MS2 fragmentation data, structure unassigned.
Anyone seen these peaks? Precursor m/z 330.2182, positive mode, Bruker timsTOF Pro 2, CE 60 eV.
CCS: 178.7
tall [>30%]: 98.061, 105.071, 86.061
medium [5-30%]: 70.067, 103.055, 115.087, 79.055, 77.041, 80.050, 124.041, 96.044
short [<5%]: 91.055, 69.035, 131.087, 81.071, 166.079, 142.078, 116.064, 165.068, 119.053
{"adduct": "[M+H]+", "neutral_mass": "329.2103", "precursor_ion": "C19H28N3O2+", "fragments": "105.071 C8H9+; 103.055 C8H7+; 98.061 C5H8NO+; 86.061 C4H8NO+; 70.067 C4H8N+", "formula": "C19H27N3O2", "smiles": "Cc1cccc(C2(CNC(=O)N3CCC(C(N)=O)C3)CCCC2)c1"}
